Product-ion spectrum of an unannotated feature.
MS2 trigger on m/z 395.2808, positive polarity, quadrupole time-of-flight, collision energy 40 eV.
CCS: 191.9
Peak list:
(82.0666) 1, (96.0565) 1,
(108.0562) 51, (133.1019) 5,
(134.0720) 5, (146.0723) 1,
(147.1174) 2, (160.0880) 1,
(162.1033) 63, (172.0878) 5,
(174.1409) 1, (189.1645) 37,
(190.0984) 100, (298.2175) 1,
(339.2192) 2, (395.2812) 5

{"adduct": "[M+H]+", "fragments": "190.0984 C10H12N3O+; 189.1645 C14H21+; 162.1033 C9H12N3+; 134.0720 C7H8N3+; 108.0562 C5H6N3+", "formula": "C24H34N4O", "rdbe": "10", "smiles": "Cc1cc(C(C)(C)C)cc(C)c1CCNC(=O)C1CCN(c2cnccn2)CC1"}
